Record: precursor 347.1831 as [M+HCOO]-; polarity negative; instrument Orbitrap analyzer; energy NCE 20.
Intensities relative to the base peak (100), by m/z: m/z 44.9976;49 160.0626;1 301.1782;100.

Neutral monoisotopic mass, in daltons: 302.1855
Determine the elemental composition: C15H22N6O
Precursor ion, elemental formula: C16H23N6O3-
Determine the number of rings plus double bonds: 8
Tentative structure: CCC(CC)C(=O)NCCNc1ccc(-n2cccn2)nn1
